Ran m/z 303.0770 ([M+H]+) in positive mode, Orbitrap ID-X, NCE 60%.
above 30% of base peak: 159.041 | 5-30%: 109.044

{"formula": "C13H13F3N2OS", "smiles": "CC(=O)N1CCN=C1SCc1cccc(C(F)(F)F)c1"}
